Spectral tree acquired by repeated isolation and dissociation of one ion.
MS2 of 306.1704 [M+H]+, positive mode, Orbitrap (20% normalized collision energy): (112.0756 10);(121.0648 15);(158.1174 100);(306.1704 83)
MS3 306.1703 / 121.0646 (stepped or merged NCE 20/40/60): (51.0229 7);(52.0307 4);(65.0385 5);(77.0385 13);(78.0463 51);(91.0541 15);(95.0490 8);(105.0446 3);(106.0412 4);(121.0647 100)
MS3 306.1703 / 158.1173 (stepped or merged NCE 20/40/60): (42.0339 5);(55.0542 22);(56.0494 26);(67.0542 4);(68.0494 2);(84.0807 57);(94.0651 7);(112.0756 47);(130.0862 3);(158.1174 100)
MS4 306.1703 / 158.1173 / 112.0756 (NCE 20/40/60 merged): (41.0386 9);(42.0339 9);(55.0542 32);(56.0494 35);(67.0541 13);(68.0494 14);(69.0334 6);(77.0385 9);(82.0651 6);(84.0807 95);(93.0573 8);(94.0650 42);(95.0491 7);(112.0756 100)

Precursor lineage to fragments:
C17H24NO4+, minus C9H15NO3 gives C8H9O+
C17H24NO4+, minus C9H8O2 gives C8H16NO2+, minus C2H6O gives C6H10NO+
{"formula": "C17H23NO4", "smiles": "CCOC(=O)C1CCN(C(=O)Cc2ccc(OC)cc2)CC1", "name": "ethyl 1-[(4-methoxyphenyl)acetyl]-4-piperidinecarboxylate"}
